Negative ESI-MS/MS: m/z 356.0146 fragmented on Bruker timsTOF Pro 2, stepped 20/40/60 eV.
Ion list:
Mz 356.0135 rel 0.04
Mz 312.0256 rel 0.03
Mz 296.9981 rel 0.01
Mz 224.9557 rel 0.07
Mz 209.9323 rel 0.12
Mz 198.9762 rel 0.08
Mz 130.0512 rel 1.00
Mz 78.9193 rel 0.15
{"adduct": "[M-H]-", "neutral_mass": "357.0212", "fragments": "312.0256 C13H15BrNO3-, 224.9557 C9H6BrO2-, 209.9323 C8H3BrO2-, 198.9762 C8H8BrO-, 130.0512 C5H8NO3-, 78.9193 Br-", "neutral_losses": "CO2 (carbon dioxide) to 312.0256", "formula": "C14H16BrNO5", "name": "4-[2-(5-bromo-2-methoxyphenyl)acetyl]morpholine-3-carboxylic acid", "smiles": "O(C)c1ccc(Br)cc1CC(=O)N1CCOCC1C(=O)O"}
